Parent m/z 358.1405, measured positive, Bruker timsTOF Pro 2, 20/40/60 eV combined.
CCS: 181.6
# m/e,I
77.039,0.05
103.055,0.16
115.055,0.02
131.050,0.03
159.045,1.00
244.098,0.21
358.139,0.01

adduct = [M+H]+
formula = C18H19N3O5
groups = amide; methoxy; benzene ring; morpholine; furan
smiles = COCc1nc(C2COCCN2C(=O)c2oc3ccccc3c2C)no1
